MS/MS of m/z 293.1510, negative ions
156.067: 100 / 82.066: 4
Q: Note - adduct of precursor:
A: [M-H]-
Q: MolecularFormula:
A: C15H22N2O4
Q: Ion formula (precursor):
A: C15H21N2O4-
Q: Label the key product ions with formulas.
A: 156.067 C7H10NO3-, 82.066 C5H8N-
Q: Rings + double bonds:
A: 6
Q: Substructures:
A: carboxylic acid; urea; pyrrolidine
Q: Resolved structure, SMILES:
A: C1C(NC(=O)N2CC3COCC3(C(=O)O)C2)CC12CCC2
Q: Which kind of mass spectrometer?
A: Bruker timsTOF Pro 2
Q: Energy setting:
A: 40 eV
Q: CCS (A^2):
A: 172.7
